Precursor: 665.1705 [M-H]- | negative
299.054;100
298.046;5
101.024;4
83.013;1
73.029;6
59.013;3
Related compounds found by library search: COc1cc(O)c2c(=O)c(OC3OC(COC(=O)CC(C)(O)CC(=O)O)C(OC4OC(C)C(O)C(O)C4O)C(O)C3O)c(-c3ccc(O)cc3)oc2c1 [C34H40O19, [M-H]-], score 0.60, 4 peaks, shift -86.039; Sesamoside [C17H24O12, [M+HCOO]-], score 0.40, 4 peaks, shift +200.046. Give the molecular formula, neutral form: C30H34O17. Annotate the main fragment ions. 299.054 C16H11O6-, 298.046 C16H10O6-, 101.024 C4H5O3-, 73.029 C3H5O2-, 59.013 C2H3O2-. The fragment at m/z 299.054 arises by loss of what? C14H22O11. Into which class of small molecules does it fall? Phenylpropanoids and polyketides > Flavonoids > Flavonoid glycosides. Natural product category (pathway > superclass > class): Shikimates and Phenylpropanoids / Flavonoids / Flavones. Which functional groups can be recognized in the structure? ester; phenol; alcohol; methoxy; glycoside; benzene ring. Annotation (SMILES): COc1ccc(-c2cc(=O)c3c(O)cc(OC4OC(CO)C(O)C(O)C4OC4OC(COC(C)=O)C(O)C(O)C4O)c(O)c3o2)cc1. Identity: 7-[2-O-(6-O-Acetyl-beta-D-allopyranosyl)-beta-D-glucopyranosyloxy]-5,8-dihydroxy-4'-methoxyflavone. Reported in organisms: Stachys recta, Stachys palaestina, Stachys germanica, Stachys byzantina and 4 more. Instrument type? Orbitrap ID-X. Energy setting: NCE 30.
